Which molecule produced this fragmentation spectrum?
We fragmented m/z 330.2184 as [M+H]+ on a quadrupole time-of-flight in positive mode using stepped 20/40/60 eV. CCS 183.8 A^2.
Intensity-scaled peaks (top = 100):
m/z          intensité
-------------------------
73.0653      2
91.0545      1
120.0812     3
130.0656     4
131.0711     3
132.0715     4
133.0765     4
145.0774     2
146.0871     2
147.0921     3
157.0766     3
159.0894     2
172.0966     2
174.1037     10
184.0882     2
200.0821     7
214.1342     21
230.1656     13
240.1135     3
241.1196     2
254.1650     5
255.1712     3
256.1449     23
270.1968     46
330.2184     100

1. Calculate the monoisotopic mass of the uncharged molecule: 329.2103
2. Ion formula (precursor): C19H28N3O2+
3. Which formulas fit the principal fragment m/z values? 270.1968 C17H24N3+, 256.1449 C15H18N3O+, 214.1342 C13H16N3+
4. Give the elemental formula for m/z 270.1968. C17H24N3+
5. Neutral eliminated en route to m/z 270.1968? C2H4O2
6. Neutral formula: C19H27N3O2
7. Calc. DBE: 8
8. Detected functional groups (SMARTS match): amide; methoxy; benzene ring; pyrazole
9. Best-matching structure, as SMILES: CCC(OC)C(=O)Nc1cc(C(C)(C)C)nn1-c1ccccc1C
10. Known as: N-[3-tert-butyl-1-(2-methylphenyl)-1H-pyrazol-5-yl]-2-methoxybutanamide
